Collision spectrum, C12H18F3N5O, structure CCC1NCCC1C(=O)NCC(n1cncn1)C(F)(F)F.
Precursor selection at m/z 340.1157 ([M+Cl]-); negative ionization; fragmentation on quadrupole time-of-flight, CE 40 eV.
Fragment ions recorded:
M/Z;Intensity;ion
68.0243;15;C2H2N3-
103.0107;7;
113.0150;18;
130.0226;100;C4H2F2N3-
140.0261;6;
153.1023;6;C8H13N2O-
160.0314;10;
174.0542;6;C8H7F3N-
244.1151;12;
244.1200;7;C12H14N5O-
CCS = 168.2
